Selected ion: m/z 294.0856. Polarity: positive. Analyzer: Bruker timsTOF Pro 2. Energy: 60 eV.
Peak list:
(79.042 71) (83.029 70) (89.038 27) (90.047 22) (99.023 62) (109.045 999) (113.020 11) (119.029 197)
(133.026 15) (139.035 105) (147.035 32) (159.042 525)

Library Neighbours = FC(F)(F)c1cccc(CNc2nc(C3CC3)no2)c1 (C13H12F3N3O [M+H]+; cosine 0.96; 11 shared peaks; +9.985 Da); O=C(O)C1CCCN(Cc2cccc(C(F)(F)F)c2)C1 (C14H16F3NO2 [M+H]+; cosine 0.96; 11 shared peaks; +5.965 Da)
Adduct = [M+H]+
Formula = C14H10F3N3O
Groups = benzene ring; pyridine; trifluoromethyl
Smiles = FC(F)(F)c1cccc(COc2nnc3ccccn23)c1
